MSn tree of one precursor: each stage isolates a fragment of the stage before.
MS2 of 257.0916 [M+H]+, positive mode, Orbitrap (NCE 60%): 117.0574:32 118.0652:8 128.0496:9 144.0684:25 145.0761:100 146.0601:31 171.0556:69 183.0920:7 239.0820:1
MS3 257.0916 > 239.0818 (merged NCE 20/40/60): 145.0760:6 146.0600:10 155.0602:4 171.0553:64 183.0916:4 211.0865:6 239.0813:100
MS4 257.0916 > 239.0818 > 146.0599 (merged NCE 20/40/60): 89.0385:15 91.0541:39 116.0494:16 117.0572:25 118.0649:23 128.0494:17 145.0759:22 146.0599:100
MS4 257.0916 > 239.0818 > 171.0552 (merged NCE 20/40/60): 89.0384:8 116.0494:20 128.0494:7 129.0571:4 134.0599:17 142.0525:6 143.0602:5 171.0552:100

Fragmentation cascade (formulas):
C14H13N2O3+ -(H2O)-> C14H11N2O2+ -(C4H4O)-> C10H7N2O+
formula: C14H12N2O3
smiles: O=C(O)C1CC1C(=O)Nc1ccc2ncccc2c1
